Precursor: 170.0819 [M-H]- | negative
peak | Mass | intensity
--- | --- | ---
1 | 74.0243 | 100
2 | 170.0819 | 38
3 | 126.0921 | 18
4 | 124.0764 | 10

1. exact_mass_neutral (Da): 171.0895
2. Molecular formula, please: C8H13NO3
3. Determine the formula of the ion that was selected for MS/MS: C8H12NO3-
4. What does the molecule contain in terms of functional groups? carboxylic acid; amide
5. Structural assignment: C1CCC(C(=O)NCC(=O)O)C1
6. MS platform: Orbitrap ID-X
7. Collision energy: NCE 30
